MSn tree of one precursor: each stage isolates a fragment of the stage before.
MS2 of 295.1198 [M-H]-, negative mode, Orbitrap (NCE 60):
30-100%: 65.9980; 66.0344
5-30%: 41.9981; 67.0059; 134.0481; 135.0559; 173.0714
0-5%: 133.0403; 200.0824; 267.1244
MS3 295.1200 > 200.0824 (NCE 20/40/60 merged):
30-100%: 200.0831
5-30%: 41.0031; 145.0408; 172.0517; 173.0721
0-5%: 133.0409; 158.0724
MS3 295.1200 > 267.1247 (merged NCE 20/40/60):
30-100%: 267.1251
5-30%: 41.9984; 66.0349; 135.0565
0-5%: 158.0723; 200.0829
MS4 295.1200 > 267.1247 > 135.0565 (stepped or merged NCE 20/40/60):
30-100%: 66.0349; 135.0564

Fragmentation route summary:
C16H15N4O2- -(C5H5NO)-> C11H10N3O-
C16H15N4O2- -(CO)-> C15H15N4O- -(C8H8N2)-> C7H7N2O-
FORMULA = C16H16N4O2
SMILES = c1ccnc2c1N(C(=O)c1cc(=O)[nH]c(C3CC3)n1)CCC2
